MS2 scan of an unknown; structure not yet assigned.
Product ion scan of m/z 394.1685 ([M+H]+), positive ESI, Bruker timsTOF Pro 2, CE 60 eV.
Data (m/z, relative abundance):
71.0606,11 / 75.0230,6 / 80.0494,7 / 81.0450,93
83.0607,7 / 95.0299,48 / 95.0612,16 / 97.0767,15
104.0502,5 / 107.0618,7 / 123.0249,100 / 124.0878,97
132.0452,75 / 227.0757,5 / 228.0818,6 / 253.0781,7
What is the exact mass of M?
393.1601
What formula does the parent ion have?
C21H21FN5O2+
Main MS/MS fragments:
123.0249 C7H4FO+; 95.0299 C6H4F+; 81.0450 C4H5N2+
Interpret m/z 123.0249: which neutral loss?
C14H17N5O
Molecular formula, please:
C21H20FN5O2
Equivalents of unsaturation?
14
Q: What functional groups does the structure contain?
amide, urea, benzene ring, imidazole, aryl fluoride
Record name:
N-{[3-(4-fluorobenzamido)phenyl]methyl}-5H,6H,7H,8H-imidazo[1,5-a]pyrazine-7-carboxamide
What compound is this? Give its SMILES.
c1ncn2c1CN(C(=O)NCc1cccc(NC(=O)c3ccc(F)cc3)c1)CC2
